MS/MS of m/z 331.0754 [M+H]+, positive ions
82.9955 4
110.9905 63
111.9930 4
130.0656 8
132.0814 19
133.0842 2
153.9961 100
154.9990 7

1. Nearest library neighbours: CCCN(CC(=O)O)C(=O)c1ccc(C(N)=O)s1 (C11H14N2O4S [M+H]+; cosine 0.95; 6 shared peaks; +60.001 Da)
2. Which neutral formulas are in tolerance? C24H10O2 (+0.1 ppm), C16H14N2O4S (+2.1 ppm), C14H16F2N2OS2 (+2.8 ppm), C9H16F5O5P (+7.8 ppm); 93 CHNOPSFCl formulas within 10 ppm
3. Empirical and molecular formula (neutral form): C16H14N2O4S
4. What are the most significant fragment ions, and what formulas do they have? 153.9961 C6H4NO2S+; 132.0814 C9H10N+; 130.0656 C9H8N+; 110.9905 C5H3OS+; 82.9955 C4H3S+
5. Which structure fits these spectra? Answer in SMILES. NC(=O)c1ccc(C(=O)N2Cc3ccccc3CC2C(=O)O)s1
6. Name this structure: 2-(5-carbamoylthiophene-2-carbonyl)-1,2,3,4-tetrahydroisoquinoline-3-carboxylic acid
7. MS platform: Bruker timsTOF Pro 2
8. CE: 40 eV
9. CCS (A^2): 175.7
